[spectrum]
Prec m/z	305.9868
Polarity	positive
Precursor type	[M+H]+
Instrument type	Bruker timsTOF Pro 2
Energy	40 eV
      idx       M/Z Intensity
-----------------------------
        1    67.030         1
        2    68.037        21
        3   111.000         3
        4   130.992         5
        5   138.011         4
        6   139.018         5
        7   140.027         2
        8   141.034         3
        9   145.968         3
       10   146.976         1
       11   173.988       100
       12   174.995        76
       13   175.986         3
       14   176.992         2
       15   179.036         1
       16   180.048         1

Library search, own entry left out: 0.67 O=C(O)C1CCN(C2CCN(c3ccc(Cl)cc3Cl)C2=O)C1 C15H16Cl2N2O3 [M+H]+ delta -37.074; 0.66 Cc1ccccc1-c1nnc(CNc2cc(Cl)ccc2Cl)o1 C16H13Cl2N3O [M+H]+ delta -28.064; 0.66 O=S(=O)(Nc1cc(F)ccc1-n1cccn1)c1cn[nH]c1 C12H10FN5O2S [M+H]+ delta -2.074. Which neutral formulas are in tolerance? C10H9Cl2N3O2S (+0.9 ppm), C11H10Cl2NO3P (+6.5 ppm), C7H2F3N7S2 (+9.8 ppm); 52 CHNOPSFCl formulas within 10 ppm. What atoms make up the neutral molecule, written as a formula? C10H9Cl2N3O2S. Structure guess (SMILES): CN(c1cc(Cl)cc(Cl)c1)S(=O)(=O)c1cn[nH]c1.
